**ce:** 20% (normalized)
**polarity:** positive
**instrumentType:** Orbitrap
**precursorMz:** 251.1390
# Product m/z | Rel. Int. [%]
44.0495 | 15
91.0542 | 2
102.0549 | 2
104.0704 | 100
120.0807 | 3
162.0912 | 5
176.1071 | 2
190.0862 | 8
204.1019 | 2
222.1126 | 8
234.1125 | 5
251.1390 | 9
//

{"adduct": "[M+H]+", "formula": "C13H18N2O3", "smiles": "COC(=O)C(C)NC(=O)C(CN)c1ccccc1"}
